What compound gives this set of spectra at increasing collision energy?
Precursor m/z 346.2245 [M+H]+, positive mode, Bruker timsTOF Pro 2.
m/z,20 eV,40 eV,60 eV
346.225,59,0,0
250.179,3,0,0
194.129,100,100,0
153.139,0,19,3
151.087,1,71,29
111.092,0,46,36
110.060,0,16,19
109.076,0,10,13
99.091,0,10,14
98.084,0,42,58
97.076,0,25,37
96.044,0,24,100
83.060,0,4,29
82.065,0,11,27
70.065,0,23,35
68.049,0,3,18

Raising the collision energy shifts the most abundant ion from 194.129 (C10H16N3O+) to 96.044 (C5H6NO+).
FRAGMENTS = 194.129 C10H16N3O+; 153.139 C9H17N2+; 151.087 C8H11N2O+; 111.092 C6H11N2+; 110.060 C6H8NO+; 109.076 C6H9N2+; 99.091 C5H11N2+; 98.084 C5H10N2+
FORMULA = C18H27N5O2
SMILES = C1CN(CC2CCOC2c2ccnn2C)CCN1Cc1cc(C)no1
